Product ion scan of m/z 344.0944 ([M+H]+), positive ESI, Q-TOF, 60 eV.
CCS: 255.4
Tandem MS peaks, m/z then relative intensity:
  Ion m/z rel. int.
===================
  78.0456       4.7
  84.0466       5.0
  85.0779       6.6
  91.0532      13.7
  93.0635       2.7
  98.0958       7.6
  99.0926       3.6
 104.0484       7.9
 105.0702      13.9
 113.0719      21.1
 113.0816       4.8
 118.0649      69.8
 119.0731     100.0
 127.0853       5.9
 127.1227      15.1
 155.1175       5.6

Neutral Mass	343.0854
Precursor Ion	C15H20Cl2N3O2+
Fragments	127.1227 C7H15N2+; 119.0731 C8H9N+; 118.0649 C8H8N+; 113.0719 C5H9N2O+; 104.0484 C7H6N+
Formula	C15H19Cl2N3O2
Rdbe	7
Groups	amide; lactam; tertiary amine; benzene ring; aryl chloride
Smiles	CCCN(CC(=O)Nc1cc(Cl)ccc1Cl)C1CCNC1=O
